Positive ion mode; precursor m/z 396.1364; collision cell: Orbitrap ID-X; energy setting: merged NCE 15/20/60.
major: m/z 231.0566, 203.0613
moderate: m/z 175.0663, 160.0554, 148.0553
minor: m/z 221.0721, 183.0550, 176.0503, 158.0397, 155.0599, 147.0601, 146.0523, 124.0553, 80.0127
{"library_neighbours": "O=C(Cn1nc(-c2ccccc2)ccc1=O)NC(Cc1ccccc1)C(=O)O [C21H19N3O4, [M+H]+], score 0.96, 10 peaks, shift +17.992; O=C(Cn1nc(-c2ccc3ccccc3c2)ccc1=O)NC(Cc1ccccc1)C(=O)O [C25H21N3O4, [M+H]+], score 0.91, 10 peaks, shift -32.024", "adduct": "[M+H]+", "neutral_mass": "395.1281", "formula": "C21H18FN3O4", "fragments": "231.0566 C12H8FN2O2+; 203.0613 C11H8FN2O+; 175.0663 C10H8FN2+", "smiles": "O=C(Cn1nc(-c2ccccc2F)ccc1=O)NC(Cc1ccccc1)C(=O)O"}
